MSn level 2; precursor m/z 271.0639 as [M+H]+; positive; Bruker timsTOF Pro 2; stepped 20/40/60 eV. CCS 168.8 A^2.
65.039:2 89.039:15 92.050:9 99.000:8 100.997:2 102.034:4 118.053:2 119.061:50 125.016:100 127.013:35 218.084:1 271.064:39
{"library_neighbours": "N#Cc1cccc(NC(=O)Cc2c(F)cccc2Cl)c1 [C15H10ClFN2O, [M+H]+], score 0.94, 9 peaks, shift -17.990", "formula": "C15H11ClN2O", "precursor_ion": "C15H12ClN2O+", "rdbe": "11", "smiles": "N#Cc1ccc(NC(=O)Cc2ccc(Cl)cc2)cc1", "name": "2-(4-chlorophenyl)-N-(4-cyanophenyl)acetamide"}
